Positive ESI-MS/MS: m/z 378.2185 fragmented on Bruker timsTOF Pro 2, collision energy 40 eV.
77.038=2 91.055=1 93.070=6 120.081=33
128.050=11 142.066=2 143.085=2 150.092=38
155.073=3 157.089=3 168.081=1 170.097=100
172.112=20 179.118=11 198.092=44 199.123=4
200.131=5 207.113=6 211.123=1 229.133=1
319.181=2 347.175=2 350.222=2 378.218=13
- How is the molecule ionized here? [M+H]+
- Mass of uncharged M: 377.2103
- Predicted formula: C23H27N3O2
- Formula, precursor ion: C23H28N3O2+
- Formula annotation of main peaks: 207.113 C11H15N2O2+; 198.092 C13H12NO+; 179.118 C10H15N2O+; 172.112 C12H14N+; 170.097 C12H12N+; 150.092 C9H12NO+; 128.050 C9H6N+; 120.081 C8H10N+
- Compound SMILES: c1cccc2c(C(=O)N(C)Cc3ncc(C)c(OC)c3C)cc(C(C)C)nc12
